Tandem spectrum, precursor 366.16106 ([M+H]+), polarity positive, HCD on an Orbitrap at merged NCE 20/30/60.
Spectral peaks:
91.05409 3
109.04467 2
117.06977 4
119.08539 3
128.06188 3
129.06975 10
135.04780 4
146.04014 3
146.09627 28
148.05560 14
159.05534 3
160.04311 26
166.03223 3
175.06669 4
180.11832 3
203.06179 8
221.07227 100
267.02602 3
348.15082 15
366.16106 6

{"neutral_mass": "365.1540", "precursor_ion": "C21H21FN3O2+", "neutral_losses": "H2O (water) to 348.15082", "formula": "C21H20FN3O2", "rdbe": "13", "groups": "amide, alcohol, benzene ring, pyrazole, aryl fluoride", "smiles": "Cc1cc(F)ccc1-n1ccc(C(=O)N2CCc3ccccc3C2CO)n1"}
